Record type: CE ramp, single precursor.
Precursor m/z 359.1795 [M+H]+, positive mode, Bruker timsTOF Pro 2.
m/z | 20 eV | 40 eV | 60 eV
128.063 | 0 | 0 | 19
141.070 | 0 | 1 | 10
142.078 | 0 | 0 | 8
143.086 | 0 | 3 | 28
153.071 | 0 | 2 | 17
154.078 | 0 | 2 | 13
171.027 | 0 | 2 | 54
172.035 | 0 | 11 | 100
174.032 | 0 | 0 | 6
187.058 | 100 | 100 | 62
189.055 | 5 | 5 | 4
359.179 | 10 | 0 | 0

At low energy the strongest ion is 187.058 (C12H11S+), but at high energy 172.035 (C11H8S+) outgrows it.
1. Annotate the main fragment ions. 187.058 C12H11S+, 172.035 C11H8S+, 171.027 C11H7S+
2. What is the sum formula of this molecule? C20H26N2O2S
3. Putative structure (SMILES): Cc1ccc(C(NC(=O)CN2CCOCC2(C)C)c2cccs2)cc1
